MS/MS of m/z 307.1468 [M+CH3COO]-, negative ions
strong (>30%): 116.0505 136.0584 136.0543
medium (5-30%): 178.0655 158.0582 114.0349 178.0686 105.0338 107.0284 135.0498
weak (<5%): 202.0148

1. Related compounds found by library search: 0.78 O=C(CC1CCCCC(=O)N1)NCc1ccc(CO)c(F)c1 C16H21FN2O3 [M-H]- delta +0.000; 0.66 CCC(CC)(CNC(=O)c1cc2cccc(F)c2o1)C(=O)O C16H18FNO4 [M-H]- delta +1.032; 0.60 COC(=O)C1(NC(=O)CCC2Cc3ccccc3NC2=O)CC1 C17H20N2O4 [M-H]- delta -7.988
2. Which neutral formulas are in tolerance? C16H21Cl (-0.9 ppm), C14H17FN2O (+1.8 ppm), C17H16N2 (+6.4 ppm); 10 CHNOPSFCl formulas within 10 ppm
3. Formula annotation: C14H17FN2O
4. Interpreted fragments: 178.0686 C10H9FNO-, 136.0584 C8H7FN-, 135.0498 C8H6FN-, 116.0505 C8H6N-, 114.0349 C8H4N-, 105.0338 C7H5O-
5. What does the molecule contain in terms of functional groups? amide; secondary amine; benzene ring; pyrrolidine; aryl fluoride
6. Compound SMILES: O=C(C1CCCN1)N1CCc2cc(F)ccc2C1
7. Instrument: Bruker timsTOF Pro 2
8. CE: 60 eV
9. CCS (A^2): 174.4
